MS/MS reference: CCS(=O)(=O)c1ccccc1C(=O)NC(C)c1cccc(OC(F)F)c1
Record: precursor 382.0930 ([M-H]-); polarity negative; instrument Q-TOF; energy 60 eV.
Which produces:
63.963 100 O2S-
93.002 88 C2H5O2S-
141.002 54 C6H5O2S-
77.040 13 C6H5-
93.034 12 C6H5O-
119.051 11 C8H7O-
64.970 4 HO2S-
